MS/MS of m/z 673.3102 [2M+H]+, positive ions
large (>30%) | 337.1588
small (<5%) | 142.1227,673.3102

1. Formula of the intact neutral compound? C17H24N2O3S
2. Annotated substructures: urea; benzene ring; morpholine
3. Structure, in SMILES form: CS(=O)c1ccc(CNC(=O)N2CCOC3(CCCC3)C2)cc1
4. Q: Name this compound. N-[(4-methanesulfinylphenyl)methyl]-6-oxa-9-azaspiro[4.5]decane-9-carboxamide
5. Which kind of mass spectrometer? Bruker timsTOF Pro 2
6. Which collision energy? 20 eV
7. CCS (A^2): 250.8
